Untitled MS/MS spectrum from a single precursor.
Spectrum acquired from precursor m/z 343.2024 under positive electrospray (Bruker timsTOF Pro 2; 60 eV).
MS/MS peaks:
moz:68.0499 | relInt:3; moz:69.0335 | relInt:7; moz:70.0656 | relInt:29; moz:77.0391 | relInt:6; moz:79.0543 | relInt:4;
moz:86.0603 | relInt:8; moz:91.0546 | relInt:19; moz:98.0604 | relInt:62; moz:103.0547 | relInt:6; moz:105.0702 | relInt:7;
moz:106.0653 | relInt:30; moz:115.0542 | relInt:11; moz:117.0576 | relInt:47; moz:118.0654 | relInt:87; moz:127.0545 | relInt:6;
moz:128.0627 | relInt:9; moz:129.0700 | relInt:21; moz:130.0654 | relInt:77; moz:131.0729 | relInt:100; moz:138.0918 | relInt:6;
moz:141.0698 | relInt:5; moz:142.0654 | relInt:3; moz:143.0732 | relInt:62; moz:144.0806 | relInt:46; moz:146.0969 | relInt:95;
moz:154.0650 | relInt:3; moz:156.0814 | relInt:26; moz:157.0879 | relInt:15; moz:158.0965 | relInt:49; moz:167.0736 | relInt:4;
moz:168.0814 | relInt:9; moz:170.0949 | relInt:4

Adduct [M+H]+ -> M = 343.2024 - 1.0073 = 342.1951 Da
At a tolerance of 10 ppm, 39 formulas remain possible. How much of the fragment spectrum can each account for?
C13H26N8OS +0.3 ppm, 94%
C20H26N2O3 +2.3 ppm, 100%
C14H27N6O2P +5.3 ppm, 94%
C13H23FN8O2 +6.8 ppm, 94%
C15H24F2N6O -8.3 ppm, 94%
Fragments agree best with C20H26N2O3, which has 9 rings plus double bonds and a +2.3 ppm error.
Top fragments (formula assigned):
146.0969 C10H12N+, loss of C10H15NO3
143.0732 C10H9N+, loss of C10H18NO3
131.0729 C9H9N+, loss of C11H18NO3
130.0654 C9H8N+, loss of C11H19NO3
118.0654 C8H8N+, loss of C12H19NO3
Structural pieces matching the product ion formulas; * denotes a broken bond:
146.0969 *CCC1CN(*)c2ccccc21
143.0732 *CCC1CN(*)c2ccccc21
131.0729 *CC1CN(*)c2ccccc21
130.0654 *CC1CN(*)c2ccccc21
Compound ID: 1-(2-{1-[2-(cyclopropylmethoxy)acetyl]-2,3-dihydro-1H-indol-3-yl}ethyl)pyrrolidin-2-one; molecular formula C20H26N2O3; SMILES O=C1CCCN1CCC1CN(C(=O)COCC2CC2)c2ccccc21
